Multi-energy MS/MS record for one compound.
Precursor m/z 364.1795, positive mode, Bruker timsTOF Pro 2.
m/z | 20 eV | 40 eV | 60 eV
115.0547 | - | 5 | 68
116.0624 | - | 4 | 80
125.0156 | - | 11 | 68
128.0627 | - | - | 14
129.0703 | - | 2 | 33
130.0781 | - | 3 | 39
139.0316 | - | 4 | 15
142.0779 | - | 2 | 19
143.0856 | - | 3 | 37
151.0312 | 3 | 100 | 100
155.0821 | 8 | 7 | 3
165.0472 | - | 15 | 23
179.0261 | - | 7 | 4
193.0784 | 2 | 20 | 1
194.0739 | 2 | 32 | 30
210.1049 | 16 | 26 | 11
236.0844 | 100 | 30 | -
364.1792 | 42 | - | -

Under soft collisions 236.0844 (C13H15ClNO+) leads; under hard collisions 151.0312 (C9H8Cl+) leads.
adduct: [M+H]+
fragments: 236.0844 C13H15ClNO+; 210.1049 C12H17ClN+; 194.0739 C11H13ClN+; 193.0784 C12H14Cl+; 165.0472 C10H10Cl+; 151.0312 C9H8Cl+; 143.0856 C11H11+; 142.0779 C11H10+
formula: C19H26ClN3O2
smiles: CN1CC(CNC(=O)N2CCC(C)(c3cccc(Cl)c3)CC2)CC1=O
